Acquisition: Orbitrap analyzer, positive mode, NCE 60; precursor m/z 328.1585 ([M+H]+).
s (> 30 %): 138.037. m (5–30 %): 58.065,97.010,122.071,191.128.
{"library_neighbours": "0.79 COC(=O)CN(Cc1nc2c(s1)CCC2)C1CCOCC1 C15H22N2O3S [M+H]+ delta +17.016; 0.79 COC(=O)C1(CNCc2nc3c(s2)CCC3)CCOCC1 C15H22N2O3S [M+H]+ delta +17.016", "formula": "C17H21N5S", "fragments": "191.128 C10H15N4+; 138.037 C7H8NS+; 122.071 C6H8N3+; 58.065 C3H8N+", "rdbe": "10", "smiles": "c1cnc(N2CC3CN(Cc4nc5c(s4)CCC5)CC3C2)nc1"}
